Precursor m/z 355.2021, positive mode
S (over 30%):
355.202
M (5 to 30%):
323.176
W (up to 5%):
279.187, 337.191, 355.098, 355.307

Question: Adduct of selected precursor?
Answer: [M+H]+
Question: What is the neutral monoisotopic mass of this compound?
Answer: 354.1943
Question: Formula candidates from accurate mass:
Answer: C21H26N2O3 (+1.4 ppm), C15H32Cl2N4O (-1.4 ppm), C19H31O4P (-3.3 ppm); 19 CHNOPSFCl formulas within 5 ppm
Question: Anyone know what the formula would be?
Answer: C21H26N2O3
Question: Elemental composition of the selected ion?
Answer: C21H27N2O3+
Question: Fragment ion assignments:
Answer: 323.176 C20H23N2O2+
Question: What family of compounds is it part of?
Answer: Aspidospermatan-type alkaloids
Question: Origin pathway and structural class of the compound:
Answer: Alkaloids > Tryptophan alkaloids > Aspidosperma type
Question: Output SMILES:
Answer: COC(=O)C1=C2Nc3ccccc3C23CCN2CCCC(C(C)O)(C1)C23
Question: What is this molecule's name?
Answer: Minovincinine
Question: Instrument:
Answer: Orbitrap ID-X
Question: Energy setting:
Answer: NCE 20%
